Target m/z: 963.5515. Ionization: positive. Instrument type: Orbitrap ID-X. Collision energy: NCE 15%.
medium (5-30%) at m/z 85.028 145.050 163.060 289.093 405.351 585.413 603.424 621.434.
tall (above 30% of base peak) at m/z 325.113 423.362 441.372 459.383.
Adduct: [M+H]+
Formula: C48H82O19
Smiles: C1C(O)C2(C)C3CCC(OC4OC(CO)C(O)C(O)C4O)C(C)(C)C3=CCC2C2(C)CCC(C(C)CCC(OC3OC(COC4OC(CO)C(O)C(O)C4O)C(O)C(O)C3O)C(C)(C)O)C12C
Name: Mogroside III
